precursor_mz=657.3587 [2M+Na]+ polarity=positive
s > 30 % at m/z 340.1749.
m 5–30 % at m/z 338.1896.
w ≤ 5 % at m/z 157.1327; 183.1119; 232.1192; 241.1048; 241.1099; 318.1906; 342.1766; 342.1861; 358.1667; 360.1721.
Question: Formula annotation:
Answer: C16H23N5O2
Question: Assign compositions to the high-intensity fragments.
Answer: 340.1749 C16H23N5NaO2+
Question: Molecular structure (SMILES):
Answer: [nH]1nc(C2CCCCC2)cc1-c1nc(C(C)(C)NC(C)=O)no1
Question: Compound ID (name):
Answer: N-{2-[5-(3-cyclohexyl-1H-pyrazol-5-yl)-1,2,4-oxadiazol-3-yl]propan-2-yl}acetamide
Question: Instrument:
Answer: Bruker timsTOF Pro 2
Question: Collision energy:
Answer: stepped 20/40/60 eV
Question: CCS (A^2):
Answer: 262.3
